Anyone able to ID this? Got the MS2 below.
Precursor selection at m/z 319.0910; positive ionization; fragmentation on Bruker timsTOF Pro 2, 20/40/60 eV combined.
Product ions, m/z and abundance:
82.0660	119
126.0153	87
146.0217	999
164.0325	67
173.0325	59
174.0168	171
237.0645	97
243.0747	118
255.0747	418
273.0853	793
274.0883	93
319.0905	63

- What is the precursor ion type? [M+H]+
- Give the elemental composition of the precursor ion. C13H14F3N2O4+
- Main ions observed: 273.0853 C12H12F3N2O2+, 255.0747 C12H10F3N2O+, 174.0168 C7H3F3NO+, 146.0217 C6H3F3N+, 82.0660 C5H8N+
- What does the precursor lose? CH2O2 (formic acid (or H2O + CO)) to 273.0853
- Empirical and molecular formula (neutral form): C13H13F3N2O4
- Assigned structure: O=C(NC1(C(=O)O)CCOCC1)c1ccc(C(F)(F)F)cn1
